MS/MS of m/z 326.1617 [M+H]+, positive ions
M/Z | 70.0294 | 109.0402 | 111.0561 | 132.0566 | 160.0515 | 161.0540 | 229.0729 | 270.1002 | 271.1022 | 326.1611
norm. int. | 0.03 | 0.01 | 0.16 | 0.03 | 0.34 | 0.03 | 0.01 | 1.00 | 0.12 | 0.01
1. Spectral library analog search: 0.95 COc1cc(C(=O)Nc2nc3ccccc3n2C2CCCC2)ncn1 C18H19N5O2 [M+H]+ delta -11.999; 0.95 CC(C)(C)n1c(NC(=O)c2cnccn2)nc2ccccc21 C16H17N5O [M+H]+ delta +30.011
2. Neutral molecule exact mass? 325.1539
3. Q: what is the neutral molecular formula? C17H19N5O2
4. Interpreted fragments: 270.1002 C13H12N5O2+, 160.0515 C8H6N3O+, 132.0566 C7H6N3+, 111.0561 C5H7N2O+
5. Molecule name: N-(1-tert-butyl-1H-1,3-benzodiazol-2-yl)-6-methoxypyrimidine-4-carboxamide
6. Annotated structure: COc1cc(C(=O)Nc2nc3ccccc3n2C(C)(C)C)ncn1
7. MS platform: Bruker timsTOF Pro 2
8. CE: 20/40/60 eV combined
9. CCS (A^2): 175.3
